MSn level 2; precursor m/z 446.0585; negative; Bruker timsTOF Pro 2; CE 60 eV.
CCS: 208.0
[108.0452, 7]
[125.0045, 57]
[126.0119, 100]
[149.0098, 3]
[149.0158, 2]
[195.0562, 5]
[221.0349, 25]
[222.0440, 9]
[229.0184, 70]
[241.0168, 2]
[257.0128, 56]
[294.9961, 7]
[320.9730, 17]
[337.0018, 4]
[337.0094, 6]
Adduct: [M-H]-
Candidate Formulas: C20H18ClN3O5S (+0.5 ppm), C16H22ClF3NO4PS (+2.2 ppm), C13H12F3N9O4S (-6.1 ppm); 336 CHNOPSFCl formulas within 10 ppm
Formula: C20H18ClN3O5S
Fragments: 320.9730 C13H6ClN2O4S-; 221.0349 C13H5N2O2-; 195.0562 C12H7N2O-; 126.0119 C6H5ClN-; 108.0452 C6H6NO-
Groups: amide; methoxy; aniline nitrogen; sulfonamide; benzene ring; aryl chloride
Smiles: COc1ccc(NC(=O)c2cc(C3CC3)on2)cc1S(=O)(=O)Nc1ccccc1Cl
Name: N-{3-[(2-chlorophenyl)sulfamoyl]-4-methoxyphenyl}-5-cyclopropyl-1,2-oxazole-3-carboxamide
